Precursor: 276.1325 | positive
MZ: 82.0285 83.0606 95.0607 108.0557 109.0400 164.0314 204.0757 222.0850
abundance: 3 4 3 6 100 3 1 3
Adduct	[M+H]+
Formula	C12H16F3N3O
Precursor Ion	C12H17F3N3O+
Fragments	222.0850 C8H11F3N3O+; 109.0400 C5H5N2O+; 108.0557 C5H6N3+; 83.0606 C4H7N2+
Smiles	Cn1cc(C(=O)N(CCC(F)(F)F)C2CCC2)cn1
Instrument	Bruker timsTOF Pro 2
Collision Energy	40 eV
Ccs	154.9
